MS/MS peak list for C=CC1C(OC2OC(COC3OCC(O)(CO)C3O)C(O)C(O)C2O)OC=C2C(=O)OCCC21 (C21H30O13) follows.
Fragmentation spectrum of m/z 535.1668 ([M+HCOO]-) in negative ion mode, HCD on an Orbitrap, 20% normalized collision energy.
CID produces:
strong (>30%): 125.0241 149.0453 151.0762 195.0655 489.1594
medium (5-30%): 89.0242 293.0861
